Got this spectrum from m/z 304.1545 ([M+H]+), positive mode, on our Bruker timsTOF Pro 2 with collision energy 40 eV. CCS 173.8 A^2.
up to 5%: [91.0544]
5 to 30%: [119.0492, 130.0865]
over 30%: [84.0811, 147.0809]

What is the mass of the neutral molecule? 303.1471
Formula, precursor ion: C17H22NO4+
Suggest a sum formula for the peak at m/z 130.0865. C6H12NO2+
Chemical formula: C17H21NO4
Determine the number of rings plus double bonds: 8
Identify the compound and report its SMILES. O=C(O)C1CCCCN1C(=O)Cc1ccc2c(c1)CCCO2
